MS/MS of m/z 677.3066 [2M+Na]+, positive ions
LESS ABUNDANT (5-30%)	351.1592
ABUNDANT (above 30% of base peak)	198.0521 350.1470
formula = C18H21N3O3
fragments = 350.1470 C18H21N3NaO3+, 198.0521 C10H9NNaO2+
smiles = CCN(C(=O)c1cc2c([nH]c1=O)CCCC2)c1ccc(OC)nc1
instrument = Bruker timsTOF Pro 2
collision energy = stepped 20/40/60 eV
ccs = 272.3
